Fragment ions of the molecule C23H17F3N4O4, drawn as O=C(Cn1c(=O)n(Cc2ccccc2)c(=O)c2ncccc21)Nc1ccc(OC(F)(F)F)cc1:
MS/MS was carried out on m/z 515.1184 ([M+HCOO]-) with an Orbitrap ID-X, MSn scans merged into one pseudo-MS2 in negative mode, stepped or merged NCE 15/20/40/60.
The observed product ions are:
252.0774  1.00, 292.0724  0.69
469.1129  0.61, 201.0177  0.57
119.0251  0.47, 84.9905  0.28
176.0325  0.24, 266.0931  0.16
